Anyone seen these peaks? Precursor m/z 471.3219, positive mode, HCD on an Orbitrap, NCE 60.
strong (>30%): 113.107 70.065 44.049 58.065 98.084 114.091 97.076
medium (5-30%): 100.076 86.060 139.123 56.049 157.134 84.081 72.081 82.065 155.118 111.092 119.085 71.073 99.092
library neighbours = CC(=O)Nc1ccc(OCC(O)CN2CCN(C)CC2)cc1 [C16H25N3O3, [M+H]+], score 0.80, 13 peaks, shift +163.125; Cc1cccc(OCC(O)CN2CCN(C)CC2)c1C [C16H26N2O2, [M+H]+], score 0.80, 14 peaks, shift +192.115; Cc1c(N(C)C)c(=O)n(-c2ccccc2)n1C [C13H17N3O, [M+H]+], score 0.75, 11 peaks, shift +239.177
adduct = [M+H]+
formula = C28H42N2O4
fragments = 113.107 C6H13N2+, 98.084 C5H10N2+, 70.065 C4H8N+, 58.065 C3H8N+, 44.049 C2H6N+
groups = alcohol; tertiary amine; benzene ring; piperazine
smiles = c1c(C)cc(C)c(OCC(O)CN2CCN(CC(O)COc3c(C)cc(C)cc3C)CC2)c1C
